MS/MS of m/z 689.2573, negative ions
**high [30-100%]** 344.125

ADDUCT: [2M-H]-
NEUTRAL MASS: 345.1325
FORMULA: C17H19N3O5
FRAGMENTS: 344.125 C17H18N3O5-
INSTRUMENT: Bruker timsTOF Pro 2
COLLISION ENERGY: 20 eV
CCS: 248.1
